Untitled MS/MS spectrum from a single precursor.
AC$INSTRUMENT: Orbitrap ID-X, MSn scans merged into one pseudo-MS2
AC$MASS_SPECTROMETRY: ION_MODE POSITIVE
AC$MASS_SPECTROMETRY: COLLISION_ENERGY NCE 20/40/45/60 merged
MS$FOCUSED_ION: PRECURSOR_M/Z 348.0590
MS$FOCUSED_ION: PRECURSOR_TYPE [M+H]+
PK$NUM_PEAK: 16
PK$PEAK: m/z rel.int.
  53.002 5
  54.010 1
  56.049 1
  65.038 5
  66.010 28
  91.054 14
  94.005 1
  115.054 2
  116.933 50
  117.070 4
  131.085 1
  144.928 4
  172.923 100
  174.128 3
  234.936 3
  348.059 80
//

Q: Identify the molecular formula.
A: C17H18BrNO2
Q: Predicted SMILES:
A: C1CC(Cc2ccccc2)CCN1C(=O)c1ccc(Br)o1
